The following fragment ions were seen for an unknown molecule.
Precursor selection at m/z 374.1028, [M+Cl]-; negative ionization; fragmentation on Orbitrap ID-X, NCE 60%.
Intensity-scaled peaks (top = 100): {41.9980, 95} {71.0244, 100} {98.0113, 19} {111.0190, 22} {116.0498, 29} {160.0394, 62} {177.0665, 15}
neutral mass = 339.1331
precursor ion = C17H17ClN5O3-
fragments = 177.0665 C9H9N2O2-, 41.9980 CNO-
formula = C17H17N5O3
smiles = Cn1cccc1-c1noc(CNC(=O)CNC(=O)c2ccccc2)n1
